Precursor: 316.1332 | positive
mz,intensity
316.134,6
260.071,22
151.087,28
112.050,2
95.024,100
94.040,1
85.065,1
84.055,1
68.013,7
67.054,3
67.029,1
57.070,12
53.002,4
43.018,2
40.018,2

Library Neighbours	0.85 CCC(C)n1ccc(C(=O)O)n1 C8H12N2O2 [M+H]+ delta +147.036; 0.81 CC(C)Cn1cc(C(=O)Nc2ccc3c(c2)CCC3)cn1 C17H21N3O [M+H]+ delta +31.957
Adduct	[M+H]+
Candidate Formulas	C10H22FN3O5S (-1.6 ppm), C13H21N3O4S (+2.1 ppm), C8H16F3N7O3 (-2.4 ppm), C18H18FNO3 (-3.6 ppm), C10H20ClF2N5O2 (-4.6 ppm); 24 CHNOPSFCl formulas within 5 ppm
Formula	C13H21N3O4S
Fragments	260.071 C9H14N3O4S+, 151.087 C8H11N2O+, 95.024 C4H3N2O+, 67.054 C5H7+, 57.070 C4H9+
Smiles	CC(C)(C)n1cc(C(=O)NS(=O)(=O)C2CCCOC2)cn1
Instrument	Orbitrap ID-X, MSn scans merged into one pseudo-MS2
Collision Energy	merged NCE 15/20/40/60
